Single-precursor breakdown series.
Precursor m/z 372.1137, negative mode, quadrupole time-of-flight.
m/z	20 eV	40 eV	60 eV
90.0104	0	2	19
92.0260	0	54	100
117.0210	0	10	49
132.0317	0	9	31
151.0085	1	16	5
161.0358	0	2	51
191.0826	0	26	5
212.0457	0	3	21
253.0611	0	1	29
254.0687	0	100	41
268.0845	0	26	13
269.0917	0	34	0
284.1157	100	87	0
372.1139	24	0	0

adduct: [M-H]-
formula: C17H19N5O3S
smiles: COc1ccc(CNC(=O)C(C)Sc2ncc(C#N)c(N)n2)cc1OC
name: 2-[(4-amino-5-cyanopyrimidin-2-yl)sulfanyl]-N-[(3,4-dimethoxyphenyl)methyl]propanamide
